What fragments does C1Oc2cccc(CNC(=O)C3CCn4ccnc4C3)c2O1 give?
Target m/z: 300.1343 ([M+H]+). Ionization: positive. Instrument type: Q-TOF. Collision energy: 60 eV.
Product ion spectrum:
picco 77.0396: 0.65 | picco 79.0552: 0.20 | picco 81.0455: 0.07 | picco 105.0345: 0.30 |
picco 106.0537: 0.26 | picco 119.0613: 0.19 | picco 121.0769: 1.00 | picco 135.0450: 0.84
